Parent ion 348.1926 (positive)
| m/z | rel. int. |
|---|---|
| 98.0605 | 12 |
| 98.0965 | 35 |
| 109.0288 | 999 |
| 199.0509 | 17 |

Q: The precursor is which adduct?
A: [M+H]+
Q: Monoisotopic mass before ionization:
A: 347.1845
Q: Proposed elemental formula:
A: C18H25N3O4
Q: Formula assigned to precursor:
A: C18H26N3O4+
Q: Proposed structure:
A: Cc1cocc1C(=O)N1CC(NC(=O)C2(C)CNC(=O)C2)C(C)(C)C1
Q: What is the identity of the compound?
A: N-[4,4-dimethyl-1-(4-methylfuran-3-carbonyl)pyrrolidin-3-yl]-3-methyl-5-oxopyrrolidine-3-carboxamide
Q: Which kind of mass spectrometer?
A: Bruker timsTOF Pro 2
Q: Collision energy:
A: 40 eV
Q: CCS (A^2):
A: 177.7
